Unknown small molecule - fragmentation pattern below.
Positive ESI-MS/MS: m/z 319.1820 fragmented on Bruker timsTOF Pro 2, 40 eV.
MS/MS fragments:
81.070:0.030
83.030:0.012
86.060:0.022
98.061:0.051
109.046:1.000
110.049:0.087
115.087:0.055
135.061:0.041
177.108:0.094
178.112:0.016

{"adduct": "[M+H]+", "neutral_mass": "318.1744", "precursor_ion": "C18H24FN2O2+", "fragments": "177.108 C12H14F+; 115.087 C5H11N2O+; 109.046 C7H6F+", "diagnostic_ions": "109.046 = fluorobenzyl", "formula": "C18H23FN2O2", "rdbe": "8", "groups": "amide; benzene ring; pyrrolidine; aryl fluoride", "smiles": "c1(C2(C(=O)N3CCC(C(N)=O)C3)CCCCC2)ccc(F)cc1", "name": "1-[1-(4-fluorophenyl)cyclohexanecarbonyl]pyrrolidine-3-carboxamide"}
